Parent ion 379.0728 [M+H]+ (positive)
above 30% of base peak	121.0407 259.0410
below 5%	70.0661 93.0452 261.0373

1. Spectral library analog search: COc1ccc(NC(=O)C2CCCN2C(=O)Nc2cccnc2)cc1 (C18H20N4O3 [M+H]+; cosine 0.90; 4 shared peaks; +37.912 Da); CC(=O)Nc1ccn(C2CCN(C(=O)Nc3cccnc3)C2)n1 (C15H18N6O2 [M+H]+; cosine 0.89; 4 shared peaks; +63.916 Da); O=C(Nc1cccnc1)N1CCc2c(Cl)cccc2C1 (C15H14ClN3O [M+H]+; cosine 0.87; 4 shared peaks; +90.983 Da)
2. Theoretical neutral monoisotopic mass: 378.0650
3. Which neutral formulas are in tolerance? C17H16Cl2N4O2 (+1.3 ppm), C17H15ClF4O3 (+2.5 ppm), C15H15ClN6O2S (-2.8 ppm), C16H20Cl2O6 (+4.8 ppm), C22H16Cl2N2 (-9.3 ppm); 181 CHNOPSFCl formulas within 10 ppm
4. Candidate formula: C17H16Cl2N4O2
5. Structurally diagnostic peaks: 70.0661 = pyrrolinium (proline/pyrrolidine immonium)
6. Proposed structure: O=C(Nc1cc(Cl)cc(Cl)c1)C1CCCN1C(=O)Nc1ccncc1
7. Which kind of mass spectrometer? Bruker timsTOF Pro 2
8. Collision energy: stepped 20/40/60 eV
9. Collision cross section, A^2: 196.1
